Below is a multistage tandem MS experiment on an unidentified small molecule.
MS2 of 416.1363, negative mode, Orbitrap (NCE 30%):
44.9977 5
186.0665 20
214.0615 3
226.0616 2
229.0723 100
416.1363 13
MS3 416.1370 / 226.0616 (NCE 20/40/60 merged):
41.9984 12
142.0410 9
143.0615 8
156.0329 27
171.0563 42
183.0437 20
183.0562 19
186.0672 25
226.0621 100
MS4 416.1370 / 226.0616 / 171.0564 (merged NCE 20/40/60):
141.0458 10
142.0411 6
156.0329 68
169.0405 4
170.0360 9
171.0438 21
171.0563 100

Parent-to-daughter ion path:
C22H18N5O4-, minus C10H10N2O2 gives C12H8N3O2-, minus C2HNO gives C10H7N2O-
adduct	[M-H]-
formula	C22H19N5O4
smiles	CC1(c2cccc(-c3noc(CN4CCc5ccccc5C4=O)n3)c2)NC(=O)NC1=O
